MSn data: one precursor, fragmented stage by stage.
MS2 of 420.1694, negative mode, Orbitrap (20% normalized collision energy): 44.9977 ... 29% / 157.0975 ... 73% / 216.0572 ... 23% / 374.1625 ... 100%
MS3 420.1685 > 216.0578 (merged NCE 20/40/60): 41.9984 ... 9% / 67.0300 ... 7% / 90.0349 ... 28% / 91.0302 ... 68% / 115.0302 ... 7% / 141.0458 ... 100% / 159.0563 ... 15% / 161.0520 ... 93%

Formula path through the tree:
C19H23FN5O5- -(C8H16N2O4)-> C11H7FN3O-
ADDUCT: [M+HCOO]-
FORMULA: C18H22FN5O3
SMILES: COCC(=O)N1CCN(C(=O)NCc2ccc(-n3ccnc3)c(F)c2)CC1
NAME: N-{[3-fluoro-4-(1H-imidazol-1-yl)phenyl]methyl}-4-(2-methoxyacetyl)piperazine-1-carboxamide
